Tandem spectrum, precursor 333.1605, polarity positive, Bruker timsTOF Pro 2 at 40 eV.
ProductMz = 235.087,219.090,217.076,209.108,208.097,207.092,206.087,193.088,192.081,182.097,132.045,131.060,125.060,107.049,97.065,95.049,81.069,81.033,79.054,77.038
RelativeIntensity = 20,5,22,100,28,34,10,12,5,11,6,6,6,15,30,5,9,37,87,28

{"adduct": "[M+H]+", "formula": "C21H20N2O2", "rdbe": "13", "name": "rac-(1R,2S,4S)-N-(2-phenyl-1H-indol-3-yl)-7-oxabicyclo[2.2.1]heptane-2-carboxamide", "smiles": "O=C(Nc1c(-c2ccccc2)[nH]c2ccccc12)C1CC2CCC1O2"}
